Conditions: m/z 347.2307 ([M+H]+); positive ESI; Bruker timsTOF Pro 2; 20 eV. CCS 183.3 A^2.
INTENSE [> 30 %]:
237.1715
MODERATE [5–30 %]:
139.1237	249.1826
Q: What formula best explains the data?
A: C16H26N8O
Q: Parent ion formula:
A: C16H27N8O+
Q: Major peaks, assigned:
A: 249.1826 C12H21N6+, 237.1715 C12H21N4O+, 139.1237 C8H15N2+
Q: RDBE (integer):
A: 8
Q: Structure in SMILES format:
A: CCc1noc(C(C)N2CCN(C(C)c3nnnn3C3CC3)CC2)n1
